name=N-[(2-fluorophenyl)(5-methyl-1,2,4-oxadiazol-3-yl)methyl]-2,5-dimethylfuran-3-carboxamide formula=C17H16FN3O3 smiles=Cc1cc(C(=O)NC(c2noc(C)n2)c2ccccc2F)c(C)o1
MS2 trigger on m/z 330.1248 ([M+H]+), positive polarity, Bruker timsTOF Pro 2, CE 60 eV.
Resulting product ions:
HIGH (30-100%) | 123.0450
MID (5-30%) | 81.0346,120.0377,150.0357 [C8H5FNO+]
LOW (0-5%) | 95.0503,149.0523 [C8H6FN2+]
Collision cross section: 175.5
